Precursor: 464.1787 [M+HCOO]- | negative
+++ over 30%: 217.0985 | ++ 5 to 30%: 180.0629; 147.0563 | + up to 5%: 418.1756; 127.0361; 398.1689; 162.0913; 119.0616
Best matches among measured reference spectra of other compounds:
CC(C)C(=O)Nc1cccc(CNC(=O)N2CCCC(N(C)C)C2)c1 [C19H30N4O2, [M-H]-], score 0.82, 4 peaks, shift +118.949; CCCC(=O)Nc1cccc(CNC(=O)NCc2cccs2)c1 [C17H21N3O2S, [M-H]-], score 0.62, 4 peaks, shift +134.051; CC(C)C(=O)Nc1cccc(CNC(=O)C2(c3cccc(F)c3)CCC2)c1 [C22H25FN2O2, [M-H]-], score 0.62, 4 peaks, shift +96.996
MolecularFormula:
C22H24F3N3O2
Q: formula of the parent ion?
C23H25F3N3O4-
Suggested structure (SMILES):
CC(C)C(=O)Nc1cccc(CNC(=O)N2CCc3cccc(C(F)(F)F)c3C2)c1
MS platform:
Bruker timsTOF Pro 2
Which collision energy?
40 eV
CCS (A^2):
208.3
